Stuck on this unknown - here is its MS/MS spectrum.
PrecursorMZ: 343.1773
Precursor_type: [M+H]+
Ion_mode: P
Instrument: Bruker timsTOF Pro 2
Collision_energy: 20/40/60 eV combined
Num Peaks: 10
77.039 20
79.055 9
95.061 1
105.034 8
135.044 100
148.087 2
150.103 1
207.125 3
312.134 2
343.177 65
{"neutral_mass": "342.1692", "precursor_ion": "C18H23N4O3+", "fragments": "135.044 C8H7O2+; 105.034 C7H5O+; 79.055 C6H7+; 77.039 C6H5+", "diagnostic_ions": "77.039 = phenyl", "formula": "C18H22N4O3", "rdbe": "10", "groups": "amide; tertiary amine; benzene ring; pyrrolidine; pyrazole", "smiles": "CNC(=O)C1CN(Cc2cccc3c2OCO3)CC1c1cnn(C)c1"}
